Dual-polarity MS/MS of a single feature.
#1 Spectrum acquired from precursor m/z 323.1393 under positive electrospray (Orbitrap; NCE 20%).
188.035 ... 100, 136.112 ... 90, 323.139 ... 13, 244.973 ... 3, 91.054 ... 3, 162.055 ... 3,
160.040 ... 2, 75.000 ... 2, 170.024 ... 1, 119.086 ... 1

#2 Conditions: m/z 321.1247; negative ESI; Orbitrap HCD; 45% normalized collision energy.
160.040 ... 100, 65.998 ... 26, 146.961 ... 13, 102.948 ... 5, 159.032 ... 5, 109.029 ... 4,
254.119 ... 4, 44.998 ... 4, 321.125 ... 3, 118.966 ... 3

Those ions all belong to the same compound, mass 322.1320 from 323.1393 as [M+H]+, 322.1320 from 321.1247 as [M-H]-.
formula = C19H18N2O3
fragments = from the [M-H]- precursor, 160.040 C9H6NO2-; 159.032 C9H5NO2-; 109.029 C6H5O2-
smiles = N#CC(=Cc1ccc(O)c(O)c1)C(=O)NCCCc1ccccc1
name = TYRPHOSTIN AG 555
